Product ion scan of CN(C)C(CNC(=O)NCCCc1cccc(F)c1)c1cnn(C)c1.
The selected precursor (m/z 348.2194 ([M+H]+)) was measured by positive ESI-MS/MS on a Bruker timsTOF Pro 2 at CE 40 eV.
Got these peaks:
150.0667 26 C7H8N3O+
124.0878 999
109.0640 27
109.0453 41 C7H6F+
107.0611 21
97.0767 139 C5H9N2+
95.0611 57
83.0607 156 C4H7N2+
80.0497 21 C5H6N+
CCS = 182.3
